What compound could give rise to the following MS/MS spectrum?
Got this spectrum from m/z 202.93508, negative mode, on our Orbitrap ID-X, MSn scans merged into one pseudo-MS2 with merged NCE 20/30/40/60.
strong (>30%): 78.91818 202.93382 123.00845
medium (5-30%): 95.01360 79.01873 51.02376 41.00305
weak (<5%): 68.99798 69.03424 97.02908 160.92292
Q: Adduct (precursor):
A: [M-H]-
Q: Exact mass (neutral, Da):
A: 203.9422
Q: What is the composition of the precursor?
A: C6H4BrO3-
Q: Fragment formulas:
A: 123.00845 C6H3O3-; 95.01360 C5H3O2-; 79.01873 C5H3O-
Q: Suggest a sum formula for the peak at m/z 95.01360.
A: C5H3O2-
Q: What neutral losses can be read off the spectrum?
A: BrH (hydrogen bromide) to 123.00845
Q: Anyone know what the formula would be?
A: C6H5BrO3
Q: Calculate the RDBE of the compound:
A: 4
Q: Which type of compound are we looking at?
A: Phenols
Q: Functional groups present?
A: phenol, benzene ring, aryl bromide
Q: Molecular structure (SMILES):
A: Oc1cc(O)c(Br)c(O)c1
Q: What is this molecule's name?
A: 2-bromobenzene-1,3,5-triol
